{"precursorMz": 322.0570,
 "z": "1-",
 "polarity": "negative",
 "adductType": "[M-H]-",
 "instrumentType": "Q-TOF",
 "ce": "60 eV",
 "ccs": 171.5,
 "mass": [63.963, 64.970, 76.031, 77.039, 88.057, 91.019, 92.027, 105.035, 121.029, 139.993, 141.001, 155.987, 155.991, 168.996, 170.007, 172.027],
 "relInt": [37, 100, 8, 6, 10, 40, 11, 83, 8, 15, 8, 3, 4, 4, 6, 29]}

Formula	C12H15F2NO5S
Smiles	c1cc(C(=O)O)cc(OC)c1S(=O)(=O)N(CC)CC(F)F
Name	4-[(2,2-difluoroethyl)(ethyl)sulfamoyl]-3-methoxybenzoic acid
